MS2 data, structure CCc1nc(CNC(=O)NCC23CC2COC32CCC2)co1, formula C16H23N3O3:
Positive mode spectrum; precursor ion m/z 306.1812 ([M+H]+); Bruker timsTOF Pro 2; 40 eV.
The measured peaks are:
Dominant, over 30%: [82.066 [C5H8N+] / 110.061 [C6H8NO+]]
Intermediate, 5 to 30%: [91.055 [C7H7+] / 119.087 [C9H11+] / 127.088 [C6H11N2O+]]
Minor, up to 5%: [93.071 [C7H9+] / 108.081 [C7H10N+] / 117.070 [C9H9+]]
Ion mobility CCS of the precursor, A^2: 175.2
